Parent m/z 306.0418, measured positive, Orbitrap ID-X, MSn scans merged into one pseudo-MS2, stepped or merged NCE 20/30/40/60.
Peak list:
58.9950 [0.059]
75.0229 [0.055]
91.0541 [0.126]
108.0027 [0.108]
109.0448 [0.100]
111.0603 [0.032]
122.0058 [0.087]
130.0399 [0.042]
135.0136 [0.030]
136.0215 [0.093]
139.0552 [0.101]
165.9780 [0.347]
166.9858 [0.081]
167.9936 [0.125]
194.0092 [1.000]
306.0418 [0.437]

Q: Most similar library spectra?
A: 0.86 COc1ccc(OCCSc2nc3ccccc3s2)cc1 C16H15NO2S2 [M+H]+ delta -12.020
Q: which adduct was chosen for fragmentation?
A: [M+H]+
Q: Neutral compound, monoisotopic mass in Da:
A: 305.0344
Q: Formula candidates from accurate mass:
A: C15H12FNOS2 (+0.3 ppm), C15H4FN5O2 (-1.2 ppm), C9H12ClN5O3S (-1.4 ppm); 33 CHNOPSFCl formulas within 5 ppm
Q: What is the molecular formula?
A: C15H12FNOS2
Q: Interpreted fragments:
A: 194.0092 C9H8NS2+; 165.9780 C7H4NS2+; 91.0541 C7H7+
Q: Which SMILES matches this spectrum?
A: Fc1ccccc1OCCSc1nc2ccccc2s1
